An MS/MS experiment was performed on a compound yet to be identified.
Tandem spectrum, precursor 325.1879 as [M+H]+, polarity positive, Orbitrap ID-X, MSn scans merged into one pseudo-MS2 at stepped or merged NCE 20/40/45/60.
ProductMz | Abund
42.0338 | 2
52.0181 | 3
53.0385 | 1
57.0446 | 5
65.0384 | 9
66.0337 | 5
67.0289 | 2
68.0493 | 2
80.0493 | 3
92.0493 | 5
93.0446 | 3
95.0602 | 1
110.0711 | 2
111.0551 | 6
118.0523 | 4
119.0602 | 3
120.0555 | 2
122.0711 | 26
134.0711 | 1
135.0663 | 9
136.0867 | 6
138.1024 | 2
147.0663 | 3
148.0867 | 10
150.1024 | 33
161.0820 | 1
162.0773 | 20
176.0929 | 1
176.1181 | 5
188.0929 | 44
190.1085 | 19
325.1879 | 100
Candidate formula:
C16H20N8
Candidate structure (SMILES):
Cc1ccnc(N2CCCN(c3ccc4nnc(C)n4n3)CC2)n1
